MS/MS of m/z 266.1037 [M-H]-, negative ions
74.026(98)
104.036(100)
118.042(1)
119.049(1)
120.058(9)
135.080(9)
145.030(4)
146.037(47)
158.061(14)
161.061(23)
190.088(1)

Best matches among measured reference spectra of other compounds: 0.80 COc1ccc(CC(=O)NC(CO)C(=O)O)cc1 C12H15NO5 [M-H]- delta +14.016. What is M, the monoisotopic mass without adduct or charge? 267.1107. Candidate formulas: C9H13F4N5 (+1.0 ppm), C13H17NO5 (+1.1 ppm), C14H13N5O (-3.9 ppm), C11H22FNOS2 (-6.4 ppm); 12 CHNOPSFCl formulas within 10 ppm. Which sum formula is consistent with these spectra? C13H17NO5. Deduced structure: c1cc(CC(=O)NC(CO)C(=O)O)cc(OC)c1C. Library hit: (2S)-3-hydroxy-2-[2-(3-methoxy-4-methylphenyl)acetamido]propanoic acid. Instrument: Bruker timsTOF Pro 2. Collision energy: 40 eV. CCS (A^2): 164.7.
